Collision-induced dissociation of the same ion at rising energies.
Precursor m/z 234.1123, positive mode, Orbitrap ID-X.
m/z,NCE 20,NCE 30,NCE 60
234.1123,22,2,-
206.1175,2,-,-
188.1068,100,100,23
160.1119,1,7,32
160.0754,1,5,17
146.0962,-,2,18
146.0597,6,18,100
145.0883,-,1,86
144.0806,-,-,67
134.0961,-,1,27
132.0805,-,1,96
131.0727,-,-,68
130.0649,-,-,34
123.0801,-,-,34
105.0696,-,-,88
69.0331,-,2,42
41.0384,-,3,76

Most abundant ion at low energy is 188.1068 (C12H14NO+); at high energy it is 146.0597 (C9H8NO+).
Adduct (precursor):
[M+H]+
Anyone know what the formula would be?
C13H15NO3
Proposed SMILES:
Cc1ccc(N2CCC(C(=O)O)C2=O)cc1C
